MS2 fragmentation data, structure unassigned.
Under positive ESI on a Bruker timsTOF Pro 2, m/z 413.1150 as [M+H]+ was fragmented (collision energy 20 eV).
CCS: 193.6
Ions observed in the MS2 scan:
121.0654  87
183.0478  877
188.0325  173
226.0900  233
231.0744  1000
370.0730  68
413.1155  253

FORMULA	C19H19F3N2O3S
SMILES	FC(F)(F)c1ccc2oc(CN(C)C(C)c3ccc(S(C)(=O)=O)cc3)nc2c1
NAME	[1-(4-methanesulfonylphenyl)ethyl](methyl){[5-(trifluoromethyl)-1,3-benzoxazol-2-yl]methyl}amine
